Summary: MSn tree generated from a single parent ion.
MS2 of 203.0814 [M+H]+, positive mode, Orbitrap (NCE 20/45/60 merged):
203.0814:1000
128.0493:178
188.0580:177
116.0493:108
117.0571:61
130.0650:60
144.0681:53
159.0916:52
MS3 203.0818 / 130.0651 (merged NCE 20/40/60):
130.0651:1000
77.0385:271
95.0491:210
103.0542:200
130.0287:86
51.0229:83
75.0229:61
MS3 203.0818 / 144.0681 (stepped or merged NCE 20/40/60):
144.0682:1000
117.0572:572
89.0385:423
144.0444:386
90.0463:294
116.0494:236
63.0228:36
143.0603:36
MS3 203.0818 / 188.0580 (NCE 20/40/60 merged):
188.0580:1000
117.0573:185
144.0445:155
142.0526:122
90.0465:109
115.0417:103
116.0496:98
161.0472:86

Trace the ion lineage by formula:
C11H11N2O2+, minus C2H3NO2 gives C9H8N+
C11H11N2O2+, minus C2H3O2 gives C9H8N2+
C11H11N2O2+, minus CH3 gives C10H8N2O2+
MolecularFormula: C11H10N2O2. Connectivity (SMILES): CNc1cc(C(=O)O)c2ccccc2n1. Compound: 2-(methylamino)quinoline-4-carboxylic acid.
